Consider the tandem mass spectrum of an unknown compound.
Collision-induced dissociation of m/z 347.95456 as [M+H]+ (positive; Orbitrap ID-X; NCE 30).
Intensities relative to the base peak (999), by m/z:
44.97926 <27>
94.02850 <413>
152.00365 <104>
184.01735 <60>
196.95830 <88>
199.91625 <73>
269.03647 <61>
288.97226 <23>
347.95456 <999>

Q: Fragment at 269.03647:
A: C12H7N5OS+
Q: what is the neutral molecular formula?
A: C12H6BrN5OS
Q: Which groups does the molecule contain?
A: pyridine; furan; aryl bromide
Q: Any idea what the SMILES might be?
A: Brc1cncc(-c2nn3c(-c4ccco4)nnc3s2)c1
Q: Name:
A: 6-(5-bromo-3-pyridinyl)-3-(2-furyl)[1,2,4]triazolo[3,4-b][1,3,4]thiadiazole
